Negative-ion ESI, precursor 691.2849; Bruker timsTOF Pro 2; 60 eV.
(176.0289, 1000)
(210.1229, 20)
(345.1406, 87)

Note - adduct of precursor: [2M-H]-
Monoisotopic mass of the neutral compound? 346.1463
Q: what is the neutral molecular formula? C17H22N4O2S
Which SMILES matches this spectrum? CCC(NC(=O)Nc1nc(-c2ccccc2)ns1)C1CCOCC1
